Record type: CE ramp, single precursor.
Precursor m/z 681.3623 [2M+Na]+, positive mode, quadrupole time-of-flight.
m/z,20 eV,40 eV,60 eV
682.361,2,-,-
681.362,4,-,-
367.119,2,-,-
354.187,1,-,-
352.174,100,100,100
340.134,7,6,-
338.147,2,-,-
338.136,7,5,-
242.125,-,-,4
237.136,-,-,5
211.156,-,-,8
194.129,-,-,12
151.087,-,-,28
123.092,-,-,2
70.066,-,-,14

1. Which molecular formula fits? C17H23N5O2
2. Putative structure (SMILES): n1c(C2CCCN2C(=O)Cc2ccn(C(C)C)n2)noc1C1CC1
3. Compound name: 1-[2-(5-cyclopropyl-1,2,4-oxadiazol-3-yl)pyrrolidin-1-yl]-2-[1-(propan-2-yl)-1H-pyrazol-3-yl]ethan-1-one
